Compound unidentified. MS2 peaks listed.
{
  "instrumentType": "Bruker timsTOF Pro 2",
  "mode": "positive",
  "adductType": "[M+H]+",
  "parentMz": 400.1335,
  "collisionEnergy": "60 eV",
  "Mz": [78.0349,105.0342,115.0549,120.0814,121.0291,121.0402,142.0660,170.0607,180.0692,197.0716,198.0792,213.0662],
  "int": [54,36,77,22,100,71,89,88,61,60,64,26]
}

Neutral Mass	399.1253
Diagnostic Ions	105.0342 = benzoyl
Formula	C20H21N3O4S
Rdbe	12
Groups	amide, alcohol, sulfonamide, benzene ring, pyridine, pyrrolidine
Smiles	O=C(Nc1ccccn1)c1cccc(S(=O)(=O)N2CC3CC4CC3C2C4O)c1
Name	3-({2-hydroxy-4-azatricyclo[4.2.1.0,3,7]nonan-4-yl}sulfonyl)-N-(pyridin-2-yl)benzamide
